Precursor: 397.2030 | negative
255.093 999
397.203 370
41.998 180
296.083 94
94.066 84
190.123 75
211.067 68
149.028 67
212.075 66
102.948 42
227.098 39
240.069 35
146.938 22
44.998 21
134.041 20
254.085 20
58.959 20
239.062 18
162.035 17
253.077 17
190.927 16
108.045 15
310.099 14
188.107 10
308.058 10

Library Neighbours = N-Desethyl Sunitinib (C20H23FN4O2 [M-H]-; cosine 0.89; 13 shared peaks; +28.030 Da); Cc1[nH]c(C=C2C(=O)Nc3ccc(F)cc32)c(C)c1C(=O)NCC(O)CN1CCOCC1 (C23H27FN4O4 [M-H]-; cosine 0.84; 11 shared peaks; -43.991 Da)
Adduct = [M-H]-
Formula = C22H27FN4O2
Name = Sunitinib
Smiles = CCN(CC)CCNC(=O)c1c(C)[nH]c(C=C2C(=O)Nc3ccc(F)cc32)c1C
Instrument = Orbitrap ID-X, MSn scans merged into one pseudo-MS2
Collision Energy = stepped or merged NCE 20/40/45/60
